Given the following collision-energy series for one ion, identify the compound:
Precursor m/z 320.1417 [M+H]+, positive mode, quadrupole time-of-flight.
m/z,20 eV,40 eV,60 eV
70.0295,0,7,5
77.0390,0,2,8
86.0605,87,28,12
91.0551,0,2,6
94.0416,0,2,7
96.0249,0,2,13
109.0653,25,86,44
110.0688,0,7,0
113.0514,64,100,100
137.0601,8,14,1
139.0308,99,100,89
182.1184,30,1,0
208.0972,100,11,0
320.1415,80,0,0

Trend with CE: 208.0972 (C11H14NO3+) dominant early, 113.0514 (C5H6FN2+) dominant late.
Empirical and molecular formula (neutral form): C16H18FN3O3
Elucidated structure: CCc1ccc(C2COCCN2C(=O)Nc2ccncc2F)o1
Molecule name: 3-(5-ethylfuran-2-yl)-N-(3-fluoropyridin-4-yl)morpholine-4-carboxamide
